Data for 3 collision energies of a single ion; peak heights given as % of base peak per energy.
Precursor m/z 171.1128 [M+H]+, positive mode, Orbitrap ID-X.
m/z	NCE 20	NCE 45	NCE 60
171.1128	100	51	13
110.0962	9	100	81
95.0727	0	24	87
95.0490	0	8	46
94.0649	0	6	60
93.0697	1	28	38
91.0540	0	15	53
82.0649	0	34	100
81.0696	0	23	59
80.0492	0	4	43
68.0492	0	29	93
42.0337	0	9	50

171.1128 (C8H15N2O2+) rules the low-energy spectrum, and 82.0649 (C5H8N+) rules the high-energy one.
FRAGMENTS: 110.0962 C7H12N+; 95.0727 C6H9N+; 94.0649 C6H8N+; 93.0697 C7H9+; 91.0540 C7H7+; 82.0649 C5H8N+; 81.0696 C6H9+; 80.0492 C5H6N+
FORMULA: C8H14N2O2
SMILES: NC1(C(=O)O)CN2CCC1CC2
